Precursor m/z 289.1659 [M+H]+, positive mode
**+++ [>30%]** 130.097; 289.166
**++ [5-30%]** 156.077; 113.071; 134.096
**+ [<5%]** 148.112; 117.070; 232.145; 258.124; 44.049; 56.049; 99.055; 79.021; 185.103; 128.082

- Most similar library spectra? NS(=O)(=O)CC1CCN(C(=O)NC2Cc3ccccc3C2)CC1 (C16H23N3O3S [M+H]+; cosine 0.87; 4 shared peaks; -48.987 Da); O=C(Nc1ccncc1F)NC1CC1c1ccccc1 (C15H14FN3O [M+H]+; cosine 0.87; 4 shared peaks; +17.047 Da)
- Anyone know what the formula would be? C15H20N4O2
- Fragmentation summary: 156.077 C6H10N3O2+, 134.096 C9H12N+, 130.097 C5H12N3O+, 117.070 C9H9+, 113.071 C5H9N2O+
- double_bond_equivalents: 8
- Annotation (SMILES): CNC(=O)NC1CN(C(=O)NC2CC2c2ccccc2)C1
- Which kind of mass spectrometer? Orbitrap ID-X
- Energy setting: NCE 15%
